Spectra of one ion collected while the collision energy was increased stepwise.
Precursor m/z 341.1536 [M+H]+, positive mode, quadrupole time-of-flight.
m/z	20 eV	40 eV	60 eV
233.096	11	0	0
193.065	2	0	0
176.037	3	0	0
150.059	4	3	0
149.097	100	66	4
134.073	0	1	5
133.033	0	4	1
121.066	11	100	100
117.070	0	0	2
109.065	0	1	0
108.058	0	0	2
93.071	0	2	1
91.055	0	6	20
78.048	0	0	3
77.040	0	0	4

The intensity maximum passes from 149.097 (C10H13O+) at low energy to 121.066 (C8H9O+) at high energy.
Q: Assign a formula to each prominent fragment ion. 233.096 C9H17N2O3S+, 149.097 C10H13O+, 121.066 C8H9O+, 91.055 C7H7+
Candidate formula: C16H24N2O4S
SMILES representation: CCC(NC(=O)NCC1CCS(=O)(=O)C1)c1ccc(OC)cc1
